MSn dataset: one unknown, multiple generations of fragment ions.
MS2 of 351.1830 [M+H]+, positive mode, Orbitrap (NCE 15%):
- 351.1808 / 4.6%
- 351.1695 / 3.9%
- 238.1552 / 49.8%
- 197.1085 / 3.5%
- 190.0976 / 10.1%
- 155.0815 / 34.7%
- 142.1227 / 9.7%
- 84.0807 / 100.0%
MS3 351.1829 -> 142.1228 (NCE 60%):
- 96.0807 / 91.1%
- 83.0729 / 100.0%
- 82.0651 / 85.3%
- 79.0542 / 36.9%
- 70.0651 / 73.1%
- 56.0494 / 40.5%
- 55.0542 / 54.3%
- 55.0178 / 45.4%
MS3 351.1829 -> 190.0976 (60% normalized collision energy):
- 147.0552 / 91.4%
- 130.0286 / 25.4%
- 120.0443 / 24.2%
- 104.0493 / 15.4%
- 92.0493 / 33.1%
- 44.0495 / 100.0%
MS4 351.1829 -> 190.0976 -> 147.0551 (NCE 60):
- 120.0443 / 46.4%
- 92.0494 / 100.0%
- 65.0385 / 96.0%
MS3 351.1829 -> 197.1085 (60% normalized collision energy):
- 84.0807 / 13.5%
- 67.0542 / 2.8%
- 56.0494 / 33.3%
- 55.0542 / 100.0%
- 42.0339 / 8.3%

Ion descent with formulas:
C17H24FN4O3+ -(C7H12FNO2)-> C10H12N3O+ -(C2H5N)-> C8H7N2O+
C17H24FN4O3+ -(C7H10N2O2)-> C10H14FN2O+
- Anyone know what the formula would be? C17H23FN4O3
- Which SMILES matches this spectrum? O=C1NCCCCC1NC(=O)N1CCC(Oc2ncccc2F)CC1
